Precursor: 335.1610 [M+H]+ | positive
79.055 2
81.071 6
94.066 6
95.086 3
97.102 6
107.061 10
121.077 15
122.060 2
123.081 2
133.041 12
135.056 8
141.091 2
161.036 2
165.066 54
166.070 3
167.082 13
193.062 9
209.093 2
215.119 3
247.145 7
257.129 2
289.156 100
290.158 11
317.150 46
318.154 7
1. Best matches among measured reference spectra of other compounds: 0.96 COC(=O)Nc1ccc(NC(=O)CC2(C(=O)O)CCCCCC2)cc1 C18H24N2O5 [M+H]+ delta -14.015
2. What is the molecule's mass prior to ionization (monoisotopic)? 334.1529
3. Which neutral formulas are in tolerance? C23H20F2 (+1.2 ppm), C17H22N2O5 (+2.5 ppm), C12H20F2N6O3 (-8.3 ppm); 47 CHNOPSFCl formulas within 10 ppm
4. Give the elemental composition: C17H22N2O5
5. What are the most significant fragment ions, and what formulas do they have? 317.150 C17H21N2O4+; 289.156 C16H21N2O3+; 167.082 C8H11N2O2+; 165.066 C8H9N2O2+; 121.077 C7H9N2+
6. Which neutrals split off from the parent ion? H2O (water) to 317.150, CH2O2 (formic acid (or H2O + CO)) to 289.156
7. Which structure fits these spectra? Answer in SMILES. COC(=O)Nc1ccc(NC(=O)CC2(C(=O)O)CCCCC2)cc1
8. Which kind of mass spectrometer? Bruker timsTOF Pro 2
9. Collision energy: stepped 20/40/60 eV
